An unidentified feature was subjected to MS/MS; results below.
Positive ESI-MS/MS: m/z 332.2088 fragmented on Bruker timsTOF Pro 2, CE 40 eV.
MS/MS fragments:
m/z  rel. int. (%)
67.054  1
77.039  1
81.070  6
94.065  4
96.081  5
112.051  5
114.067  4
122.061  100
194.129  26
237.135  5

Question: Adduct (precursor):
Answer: [M+H]+
Question: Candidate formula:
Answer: C17H25N5O2
Question: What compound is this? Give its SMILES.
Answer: Cc1ccc(C(=O)NC2CCCCC2Cc2n[nH]c(=O)n2C)n1C
